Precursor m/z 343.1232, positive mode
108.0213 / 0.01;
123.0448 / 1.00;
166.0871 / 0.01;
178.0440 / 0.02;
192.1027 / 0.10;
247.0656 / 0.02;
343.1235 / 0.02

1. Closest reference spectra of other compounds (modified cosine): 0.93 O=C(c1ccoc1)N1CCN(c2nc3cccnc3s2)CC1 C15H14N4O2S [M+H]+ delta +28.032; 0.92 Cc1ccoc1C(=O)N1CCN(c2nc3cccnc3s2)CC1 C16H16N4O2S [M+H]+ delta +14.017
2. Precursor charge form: [M+H]+
3. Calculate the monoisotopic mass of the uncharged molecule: 342.1150
4. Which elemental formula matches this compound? C17H18N4O2S
5. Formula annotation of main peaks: 192.1027 C11H14NO2+, 123.0448 C7H7O2+
6. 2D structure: CCc1ccc(C(=O)N2CCN(c3nc4cccnc4s3)CC2)o1
7. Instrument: Bruker timsTOF Pro 2
8. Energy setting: 40 eV
9. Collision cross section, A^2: 178.1
